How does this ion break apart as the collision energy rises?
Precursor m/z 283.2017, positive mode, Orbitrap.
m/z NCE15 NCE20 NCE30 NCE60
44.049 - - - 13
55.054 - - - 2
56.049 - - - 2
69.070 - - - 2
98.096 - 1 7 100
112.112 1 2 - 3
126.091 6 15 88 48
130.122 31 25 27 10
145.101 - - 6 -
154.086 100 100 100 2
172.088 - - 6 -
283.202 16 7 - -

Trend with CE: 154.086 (C8H12NO2+) dominant early, 98.096 (C6H12N+) dominant late.
{"adduct": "[M+H]+", "fragments": "154.086 C8H12NO2+, 130.122 C7H16NO+, 126.091 C7H12NO+, 98.096 C6H12N+, 44.049 C2H6N+", "formula": "C15H26N2O3", "smiles": "O=C1CCCCCN1CC(=O)N1CCCCC1CCO"}
